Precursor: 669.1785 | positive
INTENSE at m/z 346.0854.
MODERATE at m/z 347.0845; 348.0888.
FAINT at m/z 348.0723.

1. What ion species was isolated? [2M+Na]+
2. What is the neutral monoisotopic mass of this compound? 323.0940
3. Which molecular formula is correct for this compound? C14H17N3O4S
4. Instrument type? Bruker timsTOF Pro 2
5. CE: 40 eV
6. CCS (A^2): 255.6
